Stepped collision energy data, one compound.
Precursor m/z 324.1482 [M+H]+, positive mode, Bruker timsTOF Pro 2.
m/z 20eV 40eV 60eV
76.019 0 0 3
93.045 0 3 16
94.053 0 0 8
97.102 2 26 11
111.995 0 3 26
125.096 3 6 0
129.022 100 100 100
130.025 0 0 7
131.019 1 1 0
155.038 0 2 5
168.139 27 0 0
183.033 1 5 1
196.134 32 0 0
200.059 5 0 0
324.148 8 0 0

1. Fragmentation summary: 196.134 C11H18NO2+; 168.139 C10H18NO+; 129.022 C5H6ClN2+; 111.995 C5H3ClN+; 97.102 C7H13+; 93.045 C5H5N2+
2. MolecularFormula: C16H22ClN3O2
3. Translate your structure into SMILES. CC(NC(=O)CC1CCCCC1)C(=O)Nc1ncccc1Cl
